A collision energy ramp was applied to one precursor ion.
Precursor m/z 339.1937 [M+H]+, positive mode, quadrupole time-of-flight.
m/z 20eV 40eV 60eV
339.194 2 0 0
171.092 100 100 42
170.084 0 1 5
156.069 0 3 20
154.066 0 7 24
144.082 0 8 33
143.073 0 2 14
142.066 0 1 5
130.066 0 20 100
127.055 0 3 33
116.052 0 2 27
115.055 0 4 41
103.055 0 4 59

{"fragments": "171.092 C11H11N2+, 156.069 C10H8N2+, 154.066 C11H8N+", "formula": "C18H22N6O", "smiles": "c1cccc(-c2nn(C)cc2CN2CCC(O)(Cn3ccnn3)C2)c1", "name": "1-[(1-methyl-3-phenyl-1H-pyrazol-4-yl)methyl]-3-[(1H-1,2,3-triazol-1-yl)methyl]pyrrolidin-3-ol"}
